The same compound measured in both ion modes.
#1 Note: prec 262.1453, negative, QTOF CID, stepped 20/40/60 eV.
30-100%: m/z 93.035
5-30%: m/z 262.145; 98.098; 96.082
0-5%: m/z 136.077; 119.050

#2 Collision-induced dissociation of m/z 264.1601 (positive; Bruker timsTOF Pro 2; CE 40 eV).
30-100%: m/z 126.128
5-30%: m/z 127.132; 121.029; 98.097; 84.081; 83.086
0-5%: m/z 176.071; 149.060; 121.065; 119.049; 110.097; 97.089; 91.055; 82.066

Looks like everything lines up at 263.1526 from 262.1453 as [M-H]-, 263.1528 from 264.1601 as [M+H]+ neutral.
Question: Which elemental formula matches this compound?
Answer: C15H21NO3
Question: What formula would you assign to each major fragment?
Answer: from the [M-H]- precursor, 119.050 C8H7O-; 98.098 C6H12N-; 96.082 C6H10N-; 93.035 C6H5O-
Question: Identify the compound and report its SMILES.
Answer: CC1CCCCN1CCOc1ccccc1C(=O)O
